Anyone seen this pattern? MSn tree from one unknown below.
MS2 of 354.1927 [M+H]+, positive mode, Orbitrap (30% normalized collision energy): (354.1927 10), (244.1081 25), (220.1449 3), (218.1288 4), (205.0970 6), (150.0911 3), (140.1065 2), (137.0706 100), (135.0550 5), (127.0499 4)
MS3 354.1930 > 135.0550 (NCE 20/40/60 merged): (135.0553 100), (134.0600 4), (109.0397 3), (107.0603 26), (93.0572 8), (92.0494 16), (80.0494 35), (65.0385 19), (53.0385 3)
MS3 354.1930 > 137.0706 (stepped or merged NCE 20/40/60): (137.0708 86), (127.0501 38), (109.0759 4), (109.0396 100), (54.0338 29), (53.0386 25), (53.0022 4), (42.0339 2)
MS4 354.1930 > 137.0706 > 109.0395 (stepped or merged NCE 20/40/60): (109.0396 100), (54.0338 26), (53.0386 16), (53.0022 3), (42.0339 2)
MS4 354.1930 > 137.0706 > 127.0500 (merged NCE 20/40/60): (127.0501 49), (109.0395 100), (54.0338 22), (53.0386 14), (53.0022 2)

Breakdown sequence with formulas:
C19H24N5O2+ -(C12H17N3O)-> C7H7N2O+
C19H24N5O2+ -(C12H15N3O)-> C7H9N2O+ -(C2H4)-> C5H5N2O+
FORMULA: C19H23N5O2
SMILES: CCn1nc(C)cc1C(=O)N1CCC(n2c(=O)[nH]c3ccccc32)CC1
